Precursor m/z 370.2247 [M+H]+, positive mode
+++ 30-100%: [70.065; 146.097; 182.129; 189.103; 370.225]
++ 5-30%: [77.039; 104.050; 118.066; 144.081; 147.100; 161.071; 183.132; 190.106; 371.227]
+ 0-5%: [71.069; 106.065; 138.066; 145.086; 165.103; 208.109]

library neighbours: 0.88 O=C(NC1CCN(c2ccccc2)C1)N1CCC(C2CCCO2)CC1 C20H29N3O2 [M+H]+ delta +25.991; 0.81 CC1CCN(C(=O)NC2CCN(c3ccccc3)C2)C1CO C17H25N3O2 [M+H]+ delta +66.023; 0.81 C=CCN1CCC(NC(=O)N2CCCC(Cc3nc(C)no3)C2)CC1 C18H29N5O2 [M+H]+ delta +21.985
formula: C20H27N5O2
fragments: 189.103 C11H13N2O+; 182.129 C9H16N3O+; 146.097 C10H12N+; 144.081 C10H10N+; 70.065 C4H8N+
diagnostic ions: 77.039 = phenyl, 70.065 = pyrrolinium (proline/pyrrolidine immonium)
smiles: CC(C)c1nc(C2CCCN2C(=O)NC2CCN(c3ccccc3)C2)no1
instrument: Bruker timsTOF Pro 2
collision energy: stepped 20/40/60 eV
ccs: 194.4
